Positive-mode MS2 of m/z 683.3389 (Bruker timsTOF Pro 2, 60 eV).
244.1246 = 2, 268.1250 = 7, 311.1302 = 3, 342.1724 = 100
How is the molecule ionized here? [2M+H]+. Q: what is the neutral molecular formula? C18H20FN5O. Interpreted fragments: 342.1724 C18H21FN5O+; 268.1250 C16H15FN3+. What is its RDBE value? 11. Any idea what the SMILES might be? N1C(=O)N(C)C2CCN(c3nnc(-c4cccc(F)c4)cc3C)CC12.
